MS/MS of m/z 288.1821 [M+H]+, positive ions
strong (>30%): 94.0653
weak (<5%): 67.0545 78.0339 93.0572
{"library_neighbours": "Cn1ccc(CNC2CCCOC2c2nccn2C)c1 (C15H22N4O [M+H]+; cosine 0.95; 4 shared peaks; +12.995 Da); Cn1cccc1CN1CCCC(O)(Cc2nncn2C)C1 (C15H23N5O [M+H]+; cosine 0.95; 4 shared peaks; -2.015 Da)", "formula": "C15H21N5O", "fragments": "94.0653 C6H8N+, 93.0572 C6H7N+, 78.0339 C5H4N+", "groups": "secondary amine; piperidine", "smiles": "O=c1[nH]ccnc1N1CCCC(NCc2ccn(C)c2)C1", "name": "3-(3-{[(1-methyl-1H-pyrrol-3-yl)methyl]amino}piperidin-1-yl)-1,2-dihydropyrazin-2-one", "instrument": "Bruker timsTOF Pro 2", "collision_energy": "stepped 20/40/60 eV", "ccs": "167.2"}
